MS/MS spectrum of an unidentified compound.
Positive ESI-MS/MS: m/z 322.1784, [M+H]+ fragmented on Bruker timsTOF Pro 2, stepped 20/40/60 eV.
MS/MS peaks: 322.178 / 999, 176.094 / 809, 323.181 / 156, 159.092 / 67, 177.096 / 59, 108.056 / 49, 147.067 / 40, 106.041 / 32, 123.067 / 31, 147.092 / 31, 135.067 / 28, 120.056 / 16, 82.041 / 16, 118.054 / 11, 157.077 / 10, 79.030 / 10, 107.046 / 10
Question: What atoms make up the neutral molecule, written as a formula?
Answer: C17H19N7
Question: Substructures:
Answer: pyrimidine
Question: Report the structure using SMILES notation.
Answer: Cc1cc(N2CC(c3ncc(C4CC4)cn3)C2)n2nc(C)nc2n1
Question: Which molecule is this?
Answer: 5-cyclopropyl-2-(1-{2,5-dimethyl-[1,2,4]triazolo[1,5-a]pyrimidin-7-yl}azetidin-3-yl)pyrimidine
